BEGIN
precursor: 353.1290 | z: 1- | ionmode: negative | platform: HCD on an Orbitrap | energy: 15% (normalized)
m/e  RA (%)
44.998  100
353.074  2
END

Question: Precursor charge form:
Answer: [M+HCOO]-
Question: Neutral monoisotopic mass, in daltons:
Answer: 308.1307
Question: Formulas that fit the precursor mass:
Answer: C14H20N4O2S (+0.3 ppm), C12H22FN2O4P (+2.2 ppm), C9H20F4N4OS (+4.5 ppm), C13H24O6S (+4.7 ppm); 16 CHNOPSFCl formulas within 5 ppm
Question: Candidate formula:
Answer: C14H20N4O2S
